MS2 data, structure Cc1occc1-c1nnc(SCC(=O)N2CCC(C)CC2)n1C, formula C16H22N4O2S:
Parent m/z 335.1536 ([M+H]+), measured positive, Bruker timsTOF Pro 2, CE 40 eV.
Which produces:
{93.0451, 3}
{106.0283, 3}
{107.0366, 13}
{107.0606, 2}
{108.0445, 7} <C6H6NO+>
{135.0555, 100}
{208.0542, 63} <C9H10N3OS+>
{236.0496, 4} <C10H10N3O2S+>
Ion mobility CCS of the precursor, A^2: 256.8
